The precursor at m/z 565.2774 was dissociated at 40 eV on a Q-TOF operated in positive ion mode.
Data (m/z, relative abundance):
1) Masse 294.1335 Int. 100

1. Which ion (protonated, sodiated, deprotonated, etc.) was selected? [2M+Na]+
2. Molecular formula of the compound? C14H17N5O
3. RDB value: 9
4. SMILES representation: c12ccc(N3CCN(C)C(=O)C3CC)nc1nccn2
